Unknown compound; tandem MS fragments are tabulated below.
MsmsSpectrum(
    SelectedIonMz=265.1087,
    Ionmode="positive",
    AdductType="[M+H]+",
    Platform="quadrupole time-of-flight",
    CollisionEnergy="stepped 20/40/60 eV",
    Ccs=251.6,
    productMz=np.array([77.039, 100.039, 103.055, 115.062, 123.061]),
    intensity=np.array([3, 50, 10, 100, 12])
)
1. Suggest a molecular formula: C12H13FN4O2
2. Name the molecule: 2-(3-fluorophenyl)-N-(5-methoxy-1H-1,2,4-triazol-3-yl)propanamide
3. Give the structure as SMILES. COc1nc(NC(=O)C(C)c2cccc(F)c2)n[nH]1
